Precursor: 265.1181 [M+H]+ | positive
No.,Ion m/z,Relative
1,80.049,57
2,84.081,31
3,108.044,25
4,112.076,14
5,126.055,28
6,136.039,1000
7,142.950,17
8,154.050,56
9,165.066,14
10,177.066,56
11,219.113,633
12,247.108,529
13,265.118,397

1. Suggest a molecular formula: C13H16N2O4
2. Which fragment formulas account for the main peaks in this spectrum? 247.108 C13H15N2O3+, 219.113 C12H15N2O2+, 136.039 C7H6NO2+
3. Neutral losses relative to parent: H2O (water) to 247.108, CH2O2 (formic acid (or H2O + CO)) to 219.113
4. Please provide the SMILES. Cn1ccc(C(=O)N2CCCC(C(=O)O)C2)cc1=O
5. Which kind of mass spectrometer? Orbitrap ID-X
6. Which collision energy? 30% (normalized)
